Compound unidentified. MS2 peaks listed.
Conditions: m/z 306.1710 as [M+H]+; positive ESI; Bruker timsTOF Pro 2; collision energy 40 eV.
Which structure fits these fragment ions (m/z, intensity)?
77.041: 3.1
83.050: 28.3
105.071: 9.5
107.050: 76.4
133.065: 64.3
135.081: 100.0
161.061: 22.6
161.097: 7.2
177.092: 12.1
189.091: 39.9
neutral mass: 305.1627
fragments: 189.091 C12H13O2+; 177.092 C11H13O2+; 161.061 C10H9O2+; 135.081 C9H11O+; 133.065 C9H9O+; 107.050 C7H7O+; 105.071 C8H9+; 83.050 C5H7O+
diagnostic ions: 107.050 = hydroxybenzyl, 77.041 = phenyl
formula: C17H23NO4
rdbe: 7
groups: carboxylic acid; amide; benzene ring
smiles: CCOc1ccc(CC(CNC(=O)C2CC2C)C(=O)O)cc1
